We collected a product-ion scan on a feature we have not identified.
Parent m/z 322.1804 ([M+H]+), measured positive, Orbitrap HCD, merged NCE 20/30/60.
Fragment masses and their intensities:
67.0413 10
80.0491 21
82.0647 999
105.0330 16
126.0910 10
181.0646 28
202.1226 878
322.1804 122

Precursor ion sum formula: C21H24NO2+
Fragment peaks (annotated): 202.1226 C13H16NO+; 82.0647 C5H8N+
Formula: C21H23NO2
Tentative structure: O=C(CC1CCCC(CC(=O)c2ccccc2)N1)c1ccccc1
Identify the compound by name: 2-(6-phenacylpiperidin-2-yl)-1-phenylethanone
Genus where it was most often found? Lobelia
